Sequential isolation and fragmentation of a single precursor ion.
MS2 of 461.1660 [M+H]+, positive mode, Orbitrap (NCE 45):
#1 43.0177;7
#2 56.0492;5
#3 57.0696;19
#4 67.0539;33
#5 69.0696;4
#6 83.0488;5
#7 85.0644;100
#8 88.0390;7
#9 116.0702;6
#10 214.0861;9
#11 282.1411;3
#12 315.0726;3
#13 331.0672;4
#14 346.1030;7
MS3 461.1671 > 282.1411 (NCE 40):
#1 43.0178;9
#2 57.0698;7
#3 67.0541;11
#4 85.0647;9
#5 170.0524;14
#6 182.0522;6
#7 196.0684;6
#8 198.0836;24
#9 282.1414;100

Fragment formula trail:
C19H27F2N4O5S+ -(C5H9NO4S)-> C14H18F2N3O+
Formula	C19H26F2N4O5S
Smiles	CCOC(=O)N1CCN(c2nc(F)c3c(c2F)S(=O)(=O)CCN3CC2CCCO2)CC1
